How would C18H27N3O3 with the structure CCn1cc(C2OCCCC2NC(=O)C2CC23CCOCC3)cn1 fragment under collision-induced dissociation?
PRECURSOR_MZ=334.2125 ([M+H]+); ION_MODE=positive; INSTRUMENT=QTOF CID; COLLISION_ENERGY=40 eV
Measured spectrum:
[77.039;15 91.055;21 93.070;20 109.077;27 151.087;19 179.119;100 196.145;18]
CCS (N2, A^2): 181.7
